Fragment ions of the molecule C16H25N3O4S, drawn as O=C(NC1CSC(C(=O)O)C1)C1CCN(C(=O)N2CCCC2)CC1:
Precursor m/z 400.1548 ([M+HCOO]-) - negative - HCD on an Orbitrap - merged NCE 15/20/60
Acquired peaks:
mz = 41.9981 58.9955 74.0066 110.0608 310.1591 354.1492
Rel. Int. = 151 267 32 34 110 1000
ion = [CNO-] [C2H3S-] [C2H4NS-] [C6H8NO-] [C15H24N3O2S-] [C16H24N3O4S-]
